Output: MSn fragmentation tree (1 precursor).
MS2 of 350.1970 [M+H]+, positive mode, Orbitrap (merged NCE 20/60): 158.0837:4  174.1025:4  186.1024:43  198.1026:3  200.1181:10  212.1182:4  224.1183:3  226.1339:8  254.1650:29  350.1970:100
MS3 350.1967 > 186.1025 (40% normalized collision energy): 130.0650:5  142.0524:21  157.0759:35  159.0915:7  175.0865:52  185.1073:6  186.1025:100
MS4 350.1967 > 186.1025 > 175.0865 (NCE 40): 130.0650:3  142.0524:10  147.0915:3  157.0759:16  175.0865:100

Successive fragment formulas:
C20H24N5O+ -(C9H12N2O)-> C11H12N3+
1. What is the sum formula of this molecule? C20H23N5O
2. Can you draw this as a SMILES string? Cc1cc(C)c2ccc(N3CCC(COc4cnccn4)CC3)nc2n1
